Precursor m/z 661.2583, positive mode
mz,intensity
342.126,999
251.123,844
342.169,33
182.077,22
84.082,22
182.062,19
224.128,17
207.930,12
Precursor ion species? [2M+Na]+. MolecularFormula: C16H21N3O2S. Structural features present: amide; piperidine; thiazole. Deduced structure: CC(C)(C)c1csc(C2CCCCN2C(=O)c2ccon2)n1. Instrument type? Bruker timsTOF Pro 2. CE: 60 eV. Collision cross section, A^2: 256.4.
